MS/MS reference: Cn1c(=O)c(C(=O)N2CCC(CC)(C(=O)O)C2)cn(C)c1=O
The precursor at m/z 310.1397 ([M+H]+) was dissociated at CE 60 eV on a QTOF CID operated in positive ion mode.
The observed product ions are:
below 5%: [83.075 [C5H9N+] / 96.081 [C6H10N+]]
5-30%: [68.050 [C4H6N+] / 69.058 [C4H7N+] / 98.097 [C6H12N+] / 110.024 [C5H4NO2+]]
above 30% of base peak: [167.046 [C7H7N2O3+]]
CCS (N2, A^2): 169.5
